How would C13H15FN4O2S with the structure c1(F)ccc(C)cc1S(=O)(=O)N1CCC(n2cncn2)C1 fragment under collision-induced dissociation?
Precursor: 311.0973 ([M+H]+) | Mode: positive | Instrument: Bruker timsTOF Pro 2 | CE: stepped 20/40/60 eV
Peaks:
{83.0301, 21} {109.0456, 78} {137.0517, 12} {173.0075, 38} {242.0655, 60} {311.0980, 100}
Ion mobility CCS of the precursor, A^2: 168.1
